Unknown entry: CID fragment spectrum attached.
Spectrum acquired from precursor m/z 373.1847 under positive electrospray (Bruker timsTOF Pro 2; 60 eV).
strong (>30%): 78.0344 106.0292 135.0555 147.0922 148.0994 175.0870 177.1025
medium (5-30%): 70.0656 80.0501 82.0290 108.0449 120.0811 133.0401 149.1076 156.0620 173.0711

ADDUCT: [M+H]+
PRECURSOR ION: C20H23F2N4O+
FORMULA: C20H22F2N4O
SMILES: O=C(c1ccc(N2CCCC2)nc1)N1CCN(c2cc(F)ccc2F)CC1
